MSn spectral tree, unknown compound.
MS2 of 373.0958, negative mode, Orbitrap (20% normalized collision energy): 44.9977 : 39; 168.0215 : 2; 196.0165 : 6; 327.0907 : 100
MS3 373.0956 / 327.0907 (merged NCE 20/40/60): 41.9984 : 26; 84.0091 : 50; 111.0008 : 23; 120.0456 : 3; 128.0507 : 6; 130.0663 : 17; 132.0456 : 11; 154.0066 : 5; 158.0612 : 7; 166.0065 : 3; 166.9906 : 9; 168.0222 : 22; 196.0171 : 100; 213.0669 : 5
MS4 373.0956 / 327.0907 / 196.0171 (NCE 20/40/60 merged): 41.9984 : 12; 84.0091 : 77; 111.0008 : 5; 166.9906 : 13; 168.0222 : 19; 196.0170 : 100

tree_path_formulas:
C19H18ClN2O4-, minus CH2O2 gives C18H16ClN2O2-, minus C9H9N gives C9H7ClNO2-
adduct: [M+HCOO]-
formula: C18H17ClN2O2
smiles: Cn1cc(C(O)CNC(=O)c2cccc(Cl)c2)c2ccccc21
